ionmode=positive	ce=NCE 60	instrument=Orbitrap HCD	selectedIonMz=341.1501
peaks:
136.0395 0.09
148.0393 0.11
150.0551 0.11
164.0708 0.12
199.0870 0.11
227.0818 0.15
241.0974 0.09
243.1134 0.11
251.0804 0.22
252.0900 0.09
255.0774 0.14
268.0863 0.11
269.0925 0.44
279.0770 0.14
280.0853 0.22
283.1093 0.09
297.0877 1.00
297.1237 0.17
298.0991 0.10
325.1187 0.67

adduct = [M+H]+
fragments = 325.1187 C18H17N2O4+; 297.1237 C17H17N2O3+; 297.0877 C16H13N2O4+; 283.1093 C16H15N2O3+; 280.0853 C16H12N2O3+; 279.0770 C16H11N2O3+; 269.0925 C15H13N2O3+; 252.0900 C15H12N2O2+
formula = C19H20N2O4
rdbe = 11
groups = phenol, methoxy, benzene ring, pyrazole
smiles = CCOc1ccc(-c2[nH]ncc2-c2ccc(OC)c(OC)c2)c(O)c1
